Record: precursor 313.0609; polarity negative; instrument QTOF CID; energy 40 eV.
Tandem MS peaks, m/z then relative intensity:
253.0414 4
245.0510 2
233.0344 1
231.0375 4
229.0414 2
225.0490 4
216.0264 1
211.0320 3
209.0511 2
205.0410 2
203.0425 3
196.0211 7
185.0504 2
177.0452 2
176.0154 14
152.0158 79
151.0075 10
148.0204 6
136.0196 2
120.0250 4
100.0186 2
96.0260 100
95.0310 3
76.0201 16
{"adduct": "[M-H]-", "neutral_mass": "314.0678", "precursor_ion": "C14H9F4N2O2-", "fragments": "176.0154 C9H3FNO2-, 152.0158 C7H3FNO2-, 96.0260 C5H3FN-", "formula": "C14H10F4N2O2", "rdbe": "9", "smiles": "O=C(Nc1ccc(F)cc1OCC(F)F)c1ccncc1F"}
